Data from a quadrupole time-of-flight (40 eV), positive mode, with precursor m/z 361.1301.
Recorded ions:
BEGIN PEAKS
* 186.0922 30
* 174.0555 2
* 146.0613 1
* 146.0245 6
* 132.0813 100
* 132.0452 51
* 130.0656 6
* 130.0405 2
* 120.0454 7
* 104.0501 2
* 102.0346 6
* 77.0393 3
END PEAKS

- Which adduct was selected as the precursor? [M+H-NH3]+
- Which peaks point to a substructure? 77.0393 = phenyl
- Chemical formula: C20H19N5O3
- Structural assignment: NC(=O)C1Cc2ccccc2CN1C(=O)CCn1nnc2ccccc2c1=O
